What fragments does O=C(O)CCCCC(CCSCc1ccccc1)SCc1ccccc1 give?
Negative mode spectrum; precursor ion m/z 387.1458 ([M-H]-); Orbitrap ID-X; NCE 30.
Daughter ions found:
5 to 30%: [263.1101 [C15H19O2S-]	139.0760 [C8H11O2-]	122.0191 [C7H6S-]]
over 30%: [123.0269 [C7H7S-]]
